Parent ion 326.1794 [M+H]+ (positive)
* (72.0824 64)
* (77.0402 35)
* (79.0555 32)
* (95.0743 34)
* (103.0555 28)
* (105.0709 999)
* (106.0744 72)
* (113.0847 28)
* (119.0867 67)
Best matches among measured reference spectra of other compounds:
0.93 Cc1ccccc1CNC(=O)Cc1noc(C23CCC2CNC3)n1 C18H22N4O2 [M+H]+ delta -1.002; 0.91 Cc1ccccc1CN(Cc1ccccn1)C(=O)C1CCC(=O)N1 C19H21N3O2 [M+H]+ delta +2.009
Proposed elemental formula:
C17H27NO3S
Precursor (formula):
C17H28NO3S+
Fragment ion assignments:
119.0867 C9H11+, 95.0743 C6H9N+, 79.0555 C6H7+, 77.0402 C6H5+, 72.0824 C4H10N+
The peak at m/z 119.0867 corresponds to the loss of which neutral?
C8H17NO3S
Inferred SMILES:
Cc1ccccc1C(C)(C)CNC(=O)CS(=O)(=O)CC(C)C
MS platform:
Bruker timsTOF Pro 2
Energy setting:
40 eV
